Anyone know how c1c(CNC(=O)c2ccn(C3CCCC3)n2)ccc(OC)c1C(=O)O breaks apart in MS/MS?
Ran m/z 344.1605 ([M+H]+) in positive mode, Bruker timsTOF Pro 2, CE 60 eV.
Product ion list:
{165.0567, 1.00}; {95.0256, 0.52}; {77.0483, 0.67}
CCS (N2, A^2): 192.4
